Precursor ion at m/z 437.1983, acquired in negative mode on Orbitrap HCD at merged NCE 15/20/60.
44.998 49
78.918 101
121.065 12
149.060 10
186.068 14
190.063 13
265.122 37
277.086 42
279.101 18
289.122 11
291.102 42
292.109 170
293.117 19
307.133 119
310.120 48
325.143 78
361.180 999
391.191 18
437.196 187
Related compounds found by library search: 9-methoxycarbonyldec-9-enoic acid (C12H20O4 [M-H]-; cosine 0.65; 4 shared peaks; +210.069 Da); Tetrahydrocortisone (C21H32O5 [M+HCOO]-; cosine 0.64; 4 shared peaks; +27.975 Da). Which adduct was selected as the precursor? [M+HCOO]-. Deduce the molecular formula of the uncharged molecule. C22H29FO5. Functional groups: ketone; alcohol; steroid-type tetracycle. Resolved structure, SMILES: CC1CC2C3CCC4=CC(=O)C=CC4(C)C3(F)C(O)CC2(C)C1(O)C(=O)CO.
